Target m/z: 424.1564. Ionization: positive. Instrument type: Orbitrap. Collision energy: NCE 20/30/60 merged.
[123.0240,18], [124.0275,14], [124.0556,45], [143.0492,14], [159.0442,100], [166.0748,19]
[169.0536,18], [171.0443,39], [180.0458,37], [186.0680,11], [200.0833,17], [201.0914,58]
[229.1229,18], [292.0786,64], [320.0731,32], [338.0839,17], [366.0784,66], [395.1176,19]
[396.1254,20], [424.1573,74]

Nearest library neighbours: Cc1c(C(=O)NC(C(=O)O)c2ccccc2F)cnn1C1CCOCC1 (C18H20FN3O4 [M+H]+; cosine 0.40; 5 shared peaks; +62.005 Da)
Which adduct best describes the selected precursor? [M+H]+
Elemental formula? C24H22FNO5
Determine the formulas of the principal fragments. 366.0784 C20H13FNO5+, 201.0914 C13H13O2+, 124.0556 C7H7FN+
Structure, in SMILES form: CCOc1c2c(c(OCC)c3ccccc13)C(=O)N(c1ccc(CC(=O)O)c(F)c1)C2
